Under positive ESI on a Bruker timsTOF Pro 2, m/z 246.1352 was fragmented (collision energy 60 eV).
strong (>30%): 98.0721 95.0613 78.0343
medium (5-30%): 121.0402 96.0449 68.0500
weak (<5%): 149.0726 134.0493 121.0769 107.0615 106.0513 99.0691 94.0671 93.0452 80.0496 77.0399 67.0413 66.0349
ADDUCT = [M+H]+
FORMULA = C12H15N5O
GROUPS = amide; pyridine
SMILES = Cc1nc(C)n(CCC(=O)Nc2cccnc2)n1
